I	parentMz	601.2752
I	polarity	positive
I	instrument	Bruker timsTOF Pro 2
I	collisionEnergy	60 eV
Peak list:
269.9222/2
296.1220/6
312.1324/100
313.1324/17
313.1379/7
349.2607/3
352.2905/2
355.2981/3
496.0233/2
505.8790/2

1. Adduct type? [2M+Na]+
2. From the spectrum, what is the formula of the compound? C15H19N3O3
3. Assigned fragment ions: 312.1324 C15H19N3NaO3+
